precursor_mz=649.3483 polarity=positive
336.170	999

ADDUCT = [2M+Na]+
FORMULA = C18H23N3O2
INSTRUMENT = Bruker timsTOF Pro 2
COLLISION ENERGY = 40 eV
CCS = 270.8
